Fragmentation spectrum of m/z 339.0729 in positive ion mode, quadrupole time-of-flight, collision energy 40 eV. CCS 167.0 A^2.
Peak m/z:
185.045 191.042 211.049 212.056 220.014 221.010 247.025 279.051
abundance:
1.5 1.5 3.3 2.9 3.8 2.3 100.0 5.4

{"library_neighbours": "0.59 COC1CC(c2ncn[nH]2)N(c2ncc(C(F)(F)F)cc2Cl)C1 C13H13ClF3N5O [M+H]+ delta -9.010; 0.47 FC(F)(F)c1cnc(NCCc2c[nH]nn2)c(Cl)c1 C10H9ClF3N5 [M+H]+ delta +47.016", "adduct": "[M+H]+", "neutral_mass": "338.0645", "formula": "C13H14ClF3N2O3", "smiles": "c1c(C(F)(F)F)cnc(N2CC(OC)CC2C(=O)OC)c1Cl"}
